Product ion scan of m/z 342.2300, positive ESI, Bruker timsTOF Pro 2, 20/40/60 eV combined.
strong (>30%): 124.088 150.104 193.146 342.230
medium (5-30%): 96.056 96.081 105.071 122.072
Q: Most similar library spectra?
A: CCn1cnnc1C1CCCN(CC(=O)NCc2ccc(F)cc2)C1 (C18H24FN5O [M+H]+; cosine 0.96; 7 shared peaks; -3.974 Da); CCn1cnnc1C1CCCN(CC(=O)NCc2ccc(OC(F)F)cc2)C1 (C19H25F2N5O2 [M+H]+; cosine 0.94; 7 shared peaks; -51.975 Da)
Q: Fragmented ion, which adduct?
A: [M+H]+
Q: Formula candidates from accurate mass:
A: C18H32ClN3O (-2.0 ppm), C11H29ClFN9 (+2.6 ppm), C19H27N5O (+3.4 ppm), C15H33ClFN3O2 (-5.3 ppm), C18H31NO5 (+7.3 ppm); 17 CHNOPSFCl formulas within 10 ppm
Q: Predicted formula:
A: C19H27N5O
Q: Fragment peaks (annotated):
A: 193.146 C10H17N4+, 150.104 C8H12N3+, 124.088 C6H10N3+
Q: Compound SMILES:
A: CCn1cnnc1C1CCCN(CC(=O)NCc2ccc(C)cc2)C1
